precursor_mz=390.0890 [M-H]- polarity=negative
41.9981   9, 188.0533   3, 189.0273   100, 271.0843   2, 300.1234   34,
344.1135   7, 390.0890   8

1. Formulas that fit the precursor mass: C19H16F3N3OS (-0.9 ppm), C14H19F2N5O2S2 (+3.7 ppm), C18H15F2N3O5 (-4.3 ppm); 79 CHNOPSFCl formulas within 5 ppm
2. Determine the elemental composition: C19H16F3N3OS
3. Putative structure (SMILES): Cc1sc(CCNC(=O)c2ccc(C(F)(F)F)nc2)nc1-c1ccccc1
4. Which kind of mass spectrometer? Orbitrap ID-X
5. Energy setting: NCE 20%
